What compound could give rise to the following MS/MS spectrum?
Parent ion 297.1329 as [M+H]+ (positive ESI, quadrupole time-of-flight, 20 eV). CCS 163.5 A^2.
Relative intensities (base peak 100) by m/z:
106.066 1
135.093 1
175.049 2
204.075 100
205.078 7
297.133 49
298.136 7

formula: C14H15F3N4
smiles: FC(F)(F)c1n[nH]c2c1CN(CCc1ccccn1)CC2
name: 2-{2-[3-(trifluoromethyl)-1H,4H,5H,6H,7H-pyrazolo[4,3-c]pyridin-5-yl]ethyl}pyridine
